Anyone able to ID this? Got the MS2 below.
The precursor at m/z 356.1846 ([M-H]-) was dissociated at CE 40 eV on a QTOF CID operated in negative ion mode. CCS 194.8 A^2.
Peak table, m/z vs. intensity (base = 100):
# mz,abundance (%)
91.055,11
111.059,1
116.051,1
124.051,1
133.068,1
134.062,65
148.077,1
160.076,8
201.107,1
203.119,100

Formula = C17H23N7O2
Smiles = c1(C(C)NC(=O)N2CCN(C(=O)c3ccc(C)cc3)CC2)nnnn1C
Name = N-[1-(1-methyl-1H-1,2,3,4-tetrazol-5-yl)ethyl]-4-(4-methylbenzoyl)piperazine-1-carboxamide
